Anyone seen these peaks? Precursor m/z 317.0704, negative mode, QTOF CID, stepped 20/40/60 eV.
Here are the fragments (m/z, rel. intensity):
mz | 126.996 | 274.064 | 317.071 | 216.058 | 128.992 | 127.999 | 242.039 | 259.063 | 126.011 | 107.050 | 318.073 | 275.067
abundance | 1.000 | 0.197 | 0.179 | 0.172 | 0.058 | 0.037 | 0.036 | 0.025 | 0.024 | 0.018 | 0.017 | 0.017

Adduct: [M-H]-
Formula: C16H15ClN2O3
Neutral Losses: CHNO (isocyanic acid) to 274.064
Smiles: NC(=O)Cc1ccccc1NC(=O)COc1ccc(Cl)cc1
